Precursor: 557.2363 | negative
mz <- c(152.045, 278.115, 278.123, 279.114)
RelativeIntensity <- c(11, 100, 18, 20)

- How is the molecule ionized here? [2M-H]-
- Monoisotopic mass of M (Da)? 279.1219
- Deduce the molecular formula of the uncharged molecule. C13H17N3O4
- Which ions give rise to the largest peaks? 278.115 C13H16N3O4-; 152.045 C6H6N3O2-
- Rings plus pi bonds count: 7
- Which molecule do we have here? 2-cyclobutyl-3-[(1-methyl-6-oxo-1,6-dihydropyridazin-3-yl)formamido]propanoic acid
- Molecular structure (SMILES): OC(=O)C(CNC(=O)c1ccc(=O)n(C)n1)C1CCC1
- Which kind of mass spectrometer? Bruker timsTOF Pro 2
- Energy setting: stepped 20/40/60 eV
- Collision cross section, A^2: 234.5
